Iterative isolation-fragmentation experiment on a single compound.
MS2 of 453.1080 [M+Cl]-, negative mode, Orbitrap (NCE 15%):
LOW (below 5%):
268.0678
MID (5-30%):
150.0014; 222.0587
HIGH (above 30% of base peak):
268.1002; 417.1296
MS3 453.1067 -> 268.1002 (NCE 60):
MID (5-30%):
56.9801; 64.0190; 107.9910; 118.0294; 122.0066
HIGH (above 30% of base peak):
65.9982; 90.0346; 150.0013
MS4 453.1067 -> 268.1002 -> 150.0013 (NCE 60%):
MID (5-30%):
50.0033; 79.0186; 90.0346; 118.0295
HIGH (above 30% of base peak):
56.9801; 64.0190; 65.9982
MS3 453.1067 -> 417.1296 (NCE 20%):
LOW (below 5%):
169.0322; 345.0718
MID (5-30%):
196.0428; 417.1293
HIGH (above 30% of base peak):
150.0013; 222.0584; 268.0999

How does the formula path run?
C21H26ClN2O3S2- -(C8H8ClNS)-> C13H18NO3S- -(C6H14O2)-> C7H4NOS-
C21H26ClN2O3S2- -(ClH)-> C21H25N2O3S2-
{"formula": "C21H26N2O3S2", "name": "ethyl 2-(benzylcarbamothioylamino)-5-ethyl-5-methyl-4,7-dihydrothieno[2,3-c]pyran-3-carboxylate", "smiles": "CCOC(=O)c1c(NC(=S)NCc2ccccc2)sc2c1CC(C)(CC)OC2"}
